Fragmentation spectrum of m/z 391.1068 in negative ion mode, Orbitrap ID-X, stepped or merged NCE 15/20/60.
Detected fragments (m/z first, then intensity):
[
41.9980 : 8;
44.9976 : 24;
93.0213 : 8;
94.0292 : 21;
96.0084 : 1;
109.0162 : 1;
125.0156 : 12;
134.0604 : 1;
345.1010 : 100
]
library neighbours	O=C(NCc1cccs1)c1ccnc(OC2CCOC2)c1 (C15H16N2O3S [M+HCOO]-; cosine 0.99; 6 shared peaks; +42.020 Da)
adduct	[M+HCOO]-
candidate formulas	C18H19ClN2O3 (+0.5 ppm), C8H17ClF2N8O3 (+1.7 ppm), C9H23N4O6PS (+2.9 ppm); 44 CHNOPSFCl formulas within 5 ppm
formula	C18H19ClN2O3
smiles	O=C(NCCc1ccc(Cl)cc1)c1ccnc(OC2CCOC2)c1
name	N-[2-(4-chlorophenyl)ethyl]-2-(oxolan-3-yloxy)pyridine-4-carboxamide
